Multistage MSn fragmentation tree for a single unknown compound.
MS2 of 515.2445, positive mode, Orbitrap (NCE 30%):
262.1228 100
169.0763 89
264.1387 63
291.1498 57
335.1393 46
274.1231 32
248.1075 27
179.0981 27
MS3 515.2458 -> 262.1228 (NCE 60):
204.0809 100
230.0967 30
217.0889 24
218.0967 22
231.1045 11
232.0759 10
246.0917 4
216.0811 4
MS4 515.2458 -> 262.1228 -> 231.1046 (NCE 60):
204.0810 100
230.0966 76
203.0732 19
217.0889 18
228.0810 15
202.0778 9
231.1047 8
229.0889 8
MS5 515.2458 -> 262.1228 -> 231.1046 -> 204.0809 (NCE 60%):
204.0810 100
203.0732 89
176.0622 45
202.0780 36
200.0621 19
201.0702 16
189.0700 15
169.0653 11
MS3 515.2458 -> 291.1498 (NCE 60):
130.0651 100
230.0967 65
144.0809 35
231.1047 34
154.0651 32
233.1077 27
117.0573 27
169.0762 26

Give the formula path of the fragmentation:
C30H32FN4O3+ -(C12H16FN3O2)-> C18H16NO+ -(CH3O)-> C17H13N+ -(C2H3)-> C15H10N+
- Which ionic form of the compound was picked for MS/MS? [M+H]+
- What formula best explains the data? C30H31FN4O3
- Structural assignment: COc1ccc(C2NC(C(=O)O)Cc3c2[nH]c2ccccc32)cc1CN1CCN(c2ccccc2F)CC1
- Name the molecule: trans-Ned 19
